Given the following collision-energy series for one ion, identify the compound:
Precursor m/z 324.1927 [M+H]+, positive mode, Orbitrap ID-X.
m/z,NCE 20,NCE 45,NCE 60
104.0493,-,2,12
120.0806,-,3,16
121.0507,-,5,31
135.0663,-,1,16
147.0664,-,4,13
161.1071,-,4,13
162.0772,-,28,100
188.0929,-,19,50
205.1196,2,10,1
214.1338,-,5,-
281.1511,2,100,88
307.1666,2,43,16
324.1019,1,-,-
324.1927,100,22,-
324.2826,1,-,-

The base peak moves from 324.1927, C17H22N7+, at the lowest energy to 162.0772, C7H8N5+, at the highest.
Q: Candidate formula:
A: C17H21N7
Q: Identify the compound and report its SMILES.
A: NCCn1ncc2c(N3CCN(c4ccccc4)CC3)ncnc21
